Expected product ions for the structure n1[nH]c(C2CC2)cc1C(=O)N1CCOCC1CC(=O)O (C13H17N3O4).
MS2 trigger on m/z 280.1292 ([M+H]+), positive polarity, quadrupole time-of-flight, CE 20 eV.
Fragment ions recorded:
Abundant	220.1089 [C11H14N3O2+], 135.0558 [C7H7N2O+]
Less abundant	280.1300 [C13H18N3O4+], 262.1189 [C13H16N3O3+], 178.0981 [C9H12N3O+]
Low abundance	153.0662, 146.0816 [C6H12NO3+]
Collision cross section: 163.8
